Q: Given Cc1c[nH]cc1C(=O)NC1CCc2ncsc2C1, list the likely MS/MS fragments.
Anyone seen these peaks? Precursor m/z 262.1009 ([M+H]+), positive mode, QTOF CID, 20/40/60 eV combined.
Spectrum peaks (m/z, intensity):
262.102 = 44 C13H16N3OS+; 181.044 = 6 C8H9N2OS+; 140.034 = 6; 138.038 = 100 C7H8NS+; 136.022 = 3 C7H6NS+; 125.071 = 6 C6H9N2O+; 111.027 = 34 C6H7S+; 108.045 = 28 C6H6NO+; 104.050 = 7; 94.066 = 4; 82.065 = 27 C5H8N+; 80.050 = 2 C5H6N+; 77.039 = 23; 67.054 = 3; 67.042 = 3 C4H5N+
CCS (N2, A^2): 161.1
